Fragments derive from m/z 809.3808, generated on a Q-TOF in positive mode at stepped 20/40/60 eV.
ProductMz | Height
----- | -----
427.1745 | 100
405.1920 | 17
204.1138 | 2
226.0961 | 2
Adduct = [2M+H]+
Formula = C23H24N4O3
Fragments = 405.1920 C23H25N4O3+
Smiles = CC(CNC(=O)c1ccccc1)c1noc(C2CCN(Cc3ccccc3)C2=O)n1
